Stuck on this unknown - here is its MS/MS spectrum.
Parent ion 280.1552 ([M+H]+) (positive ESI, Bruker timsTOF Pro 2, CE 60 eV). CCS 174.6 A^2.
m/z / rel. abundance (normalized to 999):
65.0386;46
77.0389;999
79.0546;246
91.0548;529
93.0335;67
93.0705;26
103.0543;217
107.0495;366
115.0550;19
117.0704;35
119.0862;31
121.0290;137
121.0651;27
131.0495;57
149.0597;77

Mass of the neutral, [M+H]+ basis: 280.1552 - 1.0073 = 279.1479 Da
Only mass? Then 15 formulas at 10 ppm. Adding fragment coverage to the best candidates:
C16H17N5 -1.7 ppm, 75%
C15H21NO4 +3.1 ppm, 100%
C13H18FN5O -5.8 ppm, 95%
C16H22FNS +8.0 ppm, 75%
C15H22ClN3 -8.2 ppm, 93%
The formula C15H21NO4 best accounts for the observed fragments, at +3.1 ppm and RDBE 6.
Interpreting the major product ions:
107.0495 C7H7O+, loss of C8H15NO3
103.0543 C8H7+, loss of C7H15NO4
91.0548 C7H7+, loss of C8H15NO4; benzyl/tropylium
79.0546 C6H7+, loss of C9H15NO4
77.0389 C6H5+, loss of C9H17NO4; phenyl
Likely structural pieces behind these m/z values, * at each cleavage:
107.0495 *COc1ccc(*)cc1
79.0546 *c1ccc(*)cc1
77.0389 *c1ccc(*)cc1
This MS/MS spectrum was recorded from COC(=O)CNC(=O)CCOc1ccc(C(C)C)cc1, which has the formula C15H21NO4.
